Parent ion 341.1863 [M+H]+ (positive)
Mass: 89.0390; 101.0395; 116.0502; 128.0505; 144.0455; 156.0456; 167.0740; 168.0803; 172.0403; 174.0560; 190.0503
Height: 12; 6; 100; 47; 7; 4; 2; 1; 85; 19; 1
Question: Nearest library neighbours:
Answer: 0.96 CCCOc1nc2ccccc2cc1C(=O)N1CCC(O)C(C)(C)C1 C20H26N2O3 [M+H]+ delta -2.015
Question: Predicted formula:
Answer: C20H24N2O3
Question: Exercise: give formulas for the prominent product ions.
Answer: 174.0560 C10H8NO2+; 172.0403 C10H6NO2+; 144.0455 C9H6NO+; 128.0505 C9H6N+; 116.0502 C8H6N+
Question: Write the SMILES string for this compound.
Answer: CCCOc1nc2ccccc2cc1C(=O)N1CCC2OCCC2C1
Question: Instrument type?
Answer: Bruker timsTOF Pro 2
Question: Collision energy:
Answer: 60 eV
Question: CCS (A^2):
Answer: 183.6
